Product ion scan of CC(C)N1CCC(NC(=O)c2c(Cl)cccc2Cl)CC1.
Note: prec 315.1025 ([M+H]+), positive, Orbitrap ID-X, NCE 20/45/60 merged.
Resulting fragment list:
**over 30%** 56.0493 [C3H6N+], 84.0806 [C5H10N+], 126.1276 [C8H16N+], 172.9559 [C7H3Cl2O+], 315.1031 [C15H21Cl2N2O+]
**5 to 30%** 42.0338 [C2H4N+], 55.0541 [C4H7+], 67.0540 [C5H7+], 256.0298 [C12H12Cl2NO+]
**up to 5%** 58.0650 [C3H8N+], 69.0696 [C5H9+], 72.0806 [C4H10N+], 82.0649 [C5H8N+], 124.1119 [C8H14N+], 189.9824 [C7H6Cl2NO+]
